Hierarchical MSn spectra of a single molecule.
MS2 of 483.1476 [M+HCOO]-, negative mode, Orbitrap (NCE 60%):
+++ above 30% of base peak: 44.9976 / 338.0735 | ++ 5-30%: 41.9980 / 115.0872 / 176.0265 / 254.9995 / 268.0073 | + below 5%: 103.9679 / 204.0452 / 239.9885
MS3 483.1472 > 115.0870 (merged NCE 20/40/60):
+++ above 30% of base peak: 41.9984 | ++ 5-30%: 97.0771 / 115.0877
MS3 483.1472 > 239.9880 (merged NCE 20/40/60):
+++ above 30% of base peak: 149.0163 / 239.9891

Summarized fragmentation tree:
C21H28ClN4O5S- -(C16H17ClN2O4S)-> C5H11N2O-
State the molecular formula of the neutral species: C20H27ClN4O3S. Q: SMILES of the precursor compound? CC1=C(c2ccc(Cl)cc2)S(=O)(=O)N=C1N1CCC(NC(=O)NC(C)(C)C)CC1. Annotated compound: 1-{1-[5-(4-CHLOROPHENYL)-4-METHYL-1,1-DIOXIDO-3-ISOTHIAZOLYL]-4-PIPERIDINYL}-3-(2-METHYL-2-PROPANYL)UREA.
